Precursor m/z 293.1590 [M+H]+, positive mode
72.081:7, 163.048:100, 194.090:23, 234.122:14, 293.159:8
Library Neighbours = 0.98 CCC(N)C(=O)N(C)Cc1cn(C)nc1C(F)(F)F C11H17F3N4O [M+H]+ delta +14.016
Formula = C12H19F3N4O
Smiles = CCCC(N)C(=O)N(C)Cc1cn(C)nc1C(F)(F)F
Instrument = Bruker timsTOF Pro 2
Collision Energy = 20 eV
Ccs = 163.9
